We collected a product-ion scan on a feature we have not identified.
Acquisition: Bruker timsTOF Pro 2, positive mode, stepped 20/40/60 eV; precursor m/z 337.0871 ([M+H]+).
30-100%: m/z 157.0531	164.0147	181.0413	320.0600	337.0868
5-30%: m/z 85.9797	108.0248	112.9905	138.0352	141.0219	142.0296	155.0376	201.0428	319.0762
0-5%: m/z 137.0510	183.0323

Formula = C15H14ClFN4O2
Smiles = CC(C)c1ncc(Cl)c(C(=O)Nc2ccc(C(N)=O)c(F)c2)n1
